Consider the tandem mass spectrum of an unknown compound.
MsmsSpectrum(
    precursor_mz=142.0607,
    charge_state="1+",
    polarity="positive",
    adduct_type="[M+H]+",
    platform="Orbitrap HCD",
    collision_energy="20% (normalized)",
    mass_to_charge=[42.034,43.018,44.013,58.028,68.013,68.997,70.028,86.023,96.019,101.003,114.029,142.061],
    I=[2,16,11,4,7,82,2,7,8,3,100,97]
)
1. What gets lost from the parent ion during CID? C2H4 (ethylene) to 114.029
2. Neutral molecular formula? C5H7N3O2
3. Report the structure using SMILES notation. CCn1nncc1C(=O)O
4. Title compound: 1-ETHYL-1H-1,2,3-TRIAZOLE-5-CARBOXYLIC ACID
